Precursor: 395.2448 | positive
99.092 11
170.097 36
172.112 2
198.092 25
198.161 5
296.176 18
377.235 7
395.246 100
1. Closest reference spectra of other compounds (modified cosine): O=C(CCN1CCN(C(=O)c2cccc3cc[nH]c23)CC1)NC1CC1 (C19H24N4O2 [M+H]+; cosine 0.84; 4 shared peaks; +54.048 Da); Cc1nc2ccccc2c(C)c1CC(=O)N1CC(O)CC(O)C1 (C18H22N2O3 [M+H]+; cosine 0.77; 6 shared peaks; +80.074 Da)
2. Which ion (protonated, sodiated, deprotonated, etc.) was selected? [M+H]+
3. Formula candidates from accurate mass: C17H36Cl2N6 (-0.8 ppm), C15H32ClFN8O (+0.9 ppm), C23H30N4O2 (+1.6 ppm), C28H30N2 (-8.6 ppm), C17H35FN4O3S (-9.8 ppm); 45 CHNOPSFCl formulas within 10 ppm
4. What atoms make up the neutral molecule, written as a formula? C23H30N4O2
5. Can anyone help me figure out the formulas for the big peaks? 377.235 C23H29N4O+; 296.176 C18H22N3O+; 198.092 C13H12NO+; 170.097 C12H12N+; 99.092 C5H11N2+
6. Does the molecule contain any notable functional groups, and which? amide; tertiary amine; benzene ring; pyridine; piperazine; pyrrolidine
7. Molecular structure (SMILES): C1CN(C(=O)Cc2c(C)nc3ccccc3c2C)CCN1CC(=O)N1CCCC1
8. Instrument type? Bruker timsTOF Pro 2
9. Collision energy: 20/40/60 eV combined
10. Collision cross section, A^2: 202.0
